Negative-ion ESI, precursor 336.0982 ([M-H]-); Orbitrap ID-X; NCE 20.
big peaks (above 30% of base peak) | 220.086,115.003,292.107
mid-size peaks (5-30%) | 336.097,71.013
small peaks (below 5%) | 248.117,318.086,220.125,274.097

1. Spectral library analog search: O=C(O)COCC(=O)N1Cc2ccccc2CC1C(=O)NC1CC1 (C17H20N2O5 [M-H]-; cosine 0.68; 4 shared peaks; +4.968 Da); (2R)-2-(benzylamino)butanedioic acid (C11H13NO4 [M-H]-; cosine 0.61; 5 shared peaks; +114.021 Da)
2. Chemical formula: C18H15N3O4
3. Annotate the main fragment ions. 292.107 C17H14N3O2-; 220.086 C14H10N3-; 115.003 C4H3O4-
4. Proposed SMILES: O=C(O)CC(Nc1nc(-c2ccccc2)nc2ccccc12)C(=O)O
